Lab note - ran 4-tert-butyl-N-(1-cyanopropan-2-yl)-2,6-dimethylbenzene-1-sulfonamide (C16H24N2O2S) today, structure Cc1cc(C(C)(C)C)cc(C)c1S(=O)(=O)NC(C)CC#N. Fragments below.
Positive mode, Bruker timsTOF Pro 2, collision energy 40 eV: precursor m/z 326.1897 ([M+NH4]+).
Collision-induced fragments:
105.070 (10, C8H9+), 107.086 (2, C8H11+), 119.086 (28), 121.102 (5), 131.086 (8), 133.101 (19), 146.109 (25, C11H14+), 159.116 (2, C12H15+), 161.133 (100, C12H17+), 189.138 (3)
